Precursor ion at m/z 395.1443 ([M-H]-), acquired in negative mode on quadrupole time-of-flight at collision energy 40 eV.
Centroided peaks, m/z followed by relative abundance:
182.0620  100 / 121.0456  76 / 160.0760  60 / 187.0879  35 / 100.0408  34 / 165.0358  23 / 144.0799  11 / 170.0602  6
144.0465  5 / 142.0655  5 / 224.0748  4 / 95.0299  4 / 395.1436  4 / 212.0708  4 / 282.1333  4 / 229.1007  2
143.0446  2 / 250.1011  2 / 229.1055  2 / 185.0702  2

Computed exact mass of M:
396.1485
State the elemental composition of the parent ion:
C22H20FN2O4-
Product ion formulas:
182.0620 C9H9FNO2-; 160.0760 C10H10NO-; 121.0456 C8H6F-
What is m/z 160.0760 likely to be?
C10H10NO-
Composition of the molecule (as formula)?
C22H21FN2O4
What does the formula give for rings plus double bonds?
13
Functional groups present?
carboxylic acid, amide, benzene ring, aryl fluoride
Predicted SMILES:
C(=O)(O)CC(NC(=O)CC1c2ccccc2C=CN1C(C)=O)c1ccc(F)cc1
